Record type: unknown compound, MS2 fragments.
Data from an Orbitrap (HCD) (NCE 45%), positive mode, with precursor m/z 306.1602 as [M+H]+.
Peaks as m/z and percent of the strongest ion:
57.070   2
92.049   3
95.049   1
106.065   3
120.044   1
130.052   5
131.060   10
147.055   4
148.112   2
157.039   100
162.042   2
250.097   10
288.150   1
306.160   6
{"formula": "C19H19N3O", "smiles": "c1cc(CCCC)ccc1NC(=O)c1ccc2nccnc2c1"}
